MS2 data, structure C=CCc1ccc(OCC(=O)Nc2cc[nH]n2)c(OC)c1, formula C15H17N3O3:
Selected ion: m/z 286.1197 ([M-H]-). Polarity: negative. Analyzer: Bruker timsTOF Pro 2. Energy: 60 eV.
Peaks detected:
LOW (0-5%) at m/z 77.0390 [C6H5-]	93.0342 [C6H5O-].
MID (5-30%) at m/z 147.0461 [C9H7O2-].
HIGH (30-100%) at m/z 108.0208 [C4H2N3O-]	121.0291 [C7H5O2-]	148.0532.
Collision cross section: 172.0
